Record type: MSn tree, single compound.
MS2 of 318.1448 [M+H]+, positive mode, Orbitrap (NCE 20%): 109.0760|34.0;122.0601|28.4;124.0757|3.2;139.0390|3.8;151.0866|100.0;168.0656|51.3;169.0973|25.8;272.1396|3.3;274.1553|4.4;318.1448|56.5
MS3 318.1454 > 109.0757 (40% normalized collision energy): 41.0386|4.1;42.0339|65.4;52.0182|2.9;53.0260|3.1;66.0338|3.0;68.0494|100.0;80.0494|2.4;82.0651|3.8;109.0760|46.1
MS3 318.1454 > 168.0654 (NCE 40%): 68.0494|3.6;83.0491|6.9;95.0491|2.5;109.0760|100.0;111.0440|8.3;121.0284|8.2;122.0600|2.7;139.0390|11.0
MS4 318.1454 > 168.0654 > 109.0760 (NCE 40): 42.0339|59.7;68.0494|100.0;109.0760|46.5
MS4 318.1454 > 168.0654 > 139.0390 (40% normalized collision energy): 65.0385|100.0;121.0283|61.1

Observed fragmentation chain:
C16H20N3O4+ -(C10H11NO4)-> C6H9N2+
C16H20N3O4+ -(C8H10N2O)-> C8H10NO3+ -(CH3N)-> C7H7O3+
formula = C16H19N3O4
smiles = Cc1nn(C)cc1CCC(=O)N1CCc2occc2C1C(=O)O
